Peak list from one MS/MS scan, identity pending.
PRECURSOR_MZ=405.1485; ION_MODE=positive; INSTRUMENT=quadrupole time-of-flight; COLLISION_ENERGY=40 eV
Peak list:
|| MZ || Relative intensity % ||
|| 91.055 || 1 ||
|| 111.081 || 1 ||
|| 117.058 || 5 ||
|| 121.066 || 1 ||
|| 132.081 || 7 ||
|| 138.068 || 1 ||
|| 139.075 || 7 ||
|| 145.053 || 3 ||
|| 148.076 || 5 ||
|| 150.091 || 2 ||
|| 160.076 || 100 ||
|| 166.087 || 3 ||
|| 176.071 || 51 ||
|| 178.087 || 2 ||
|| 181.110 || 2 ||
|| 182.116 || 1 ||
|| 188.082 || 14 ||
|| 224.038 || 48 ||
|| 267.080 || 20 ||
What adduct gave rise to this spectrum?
[M+H]+
Give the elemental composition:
C20H24N2O5S
SMILES:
CCc1ccc(C2COCCN2S(=O)(=O)c2ccc3c(c2)C(C)(C)C(=O)N3)o1
